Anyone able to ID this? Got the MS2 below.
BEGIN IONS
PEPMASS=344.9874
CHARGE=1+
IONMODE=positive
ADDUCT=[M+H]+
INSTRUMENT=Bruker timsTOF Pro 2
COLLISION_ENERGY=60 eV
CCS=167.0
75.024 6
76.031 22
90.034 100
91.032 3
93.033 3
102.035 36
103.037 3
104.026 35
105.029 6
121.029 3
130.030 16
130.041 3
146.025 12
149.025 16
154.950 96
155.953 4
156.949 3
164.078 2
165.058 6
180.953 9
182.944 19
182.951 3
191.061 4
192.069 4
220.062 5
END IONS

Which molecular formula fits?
C15H9BrN2O3
Detected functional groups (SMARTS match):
carboxylic acid, benzene ring, aryl bromide
Enter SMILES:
C(=O)(O)c1ccccc1-c1nnc(-c2ccc(Br)cc2)o1
Name:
2-[5-(4-bromophenyl)-1,3,4-oxadiazol-2-yl]benzoic acid
